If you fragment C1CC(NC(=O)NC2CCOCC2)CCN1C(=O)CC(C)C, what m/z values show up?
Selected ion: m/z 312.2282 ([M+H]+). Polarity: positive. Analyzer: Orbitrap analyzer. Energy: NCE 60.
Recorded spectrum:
strong (>30%): 57.070 [C4H9+] 84.080 [C5H10N+]
medium (5-30%): 43.018 [C2H3O+] 55.054 [C4H7+] 56.049 [C3H6N+] 67.054 [C5H7+] 85.064 [C5H9O+] 101.107 [C5H13N2+] 127.086 [C6H11N2O+]
weak (<5%): 42.034 [C2H4N+] 82.065 [C5H8N+] 102.091 [C5H12NO+]
